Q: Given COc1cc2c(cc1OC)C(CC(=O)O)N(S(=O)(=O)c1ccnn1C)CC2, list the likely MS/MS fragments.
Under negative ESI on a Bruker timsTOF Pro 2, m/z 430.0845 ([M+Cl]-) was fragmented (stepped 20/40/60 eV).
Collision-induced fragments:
394.108/100 = C17H20N3O6S-; 147.045/38 = C9H7O2-; 160.018/36; 162.067/16; 221.080/9 = C12H13O4-; 350.115/3; 145.006/3
